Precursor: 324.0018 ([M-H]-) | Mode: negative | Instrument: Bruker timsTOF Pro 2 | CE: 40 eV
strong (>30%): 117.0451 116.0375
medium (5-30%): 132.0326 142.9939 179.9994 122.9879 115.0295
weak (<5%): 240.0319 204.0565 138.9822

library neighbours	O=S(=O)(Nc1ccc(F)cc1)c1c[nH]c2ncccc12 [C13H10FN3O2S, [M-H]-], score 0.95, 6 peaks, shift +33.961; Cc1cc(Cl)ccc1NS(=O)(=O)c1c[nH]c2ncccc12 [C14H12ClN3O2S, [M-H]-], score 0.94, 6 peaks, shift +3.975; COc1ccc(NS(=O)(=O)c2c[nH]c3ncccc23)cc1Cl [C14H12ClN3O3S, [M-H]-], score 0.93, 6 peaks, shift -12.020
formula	C13H9ClFN3O2S
fragments	122.9879 C6H2ClN-, 117.0451 C7H5N2-, 116.0375 C7H4N2-, 115.0295 C7H3N2-
name	N-(4-chloro-2-fluorophenyl)-1H-pyrrolo[2,3-b]pyridine-3-sulfonamide
smiles	O=S(=O)(Nc1ccc(Cl)cc1F)c1c[nH]c2ncccc12
